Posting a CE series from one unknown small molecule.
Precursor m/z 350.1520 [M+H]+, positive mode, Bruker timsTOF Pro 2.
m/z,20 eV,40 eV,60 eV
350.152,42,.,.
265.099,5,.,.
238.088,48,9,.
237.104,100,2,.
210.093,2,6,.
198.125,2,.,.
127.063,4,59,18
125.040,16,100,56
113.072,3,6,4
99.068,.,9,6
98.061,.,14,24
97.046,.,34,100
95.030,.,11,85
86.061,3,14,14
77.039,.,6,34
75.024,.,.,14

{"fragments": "238.088 C12H13FNO3+; 127.063 C6H9NO2+; 125.040 C7H6FO+; 98.061 C5H8NO+; 97.046 C6H6F+; 95.030 C6H4F+; 86.061 C4H8NO+", "formula": "C17H20FN3O4", "name": "2-(2-fluorophenoxy)-1-{3-[5-(propan-2-yl)-1,3,4-oxadiazol-2-yl]morpholin-4-yl}ethan-1-one", "smiles": "CC(C)c1nnc(C2COCCN2C(=O)COc2ccccc2F)o1"}
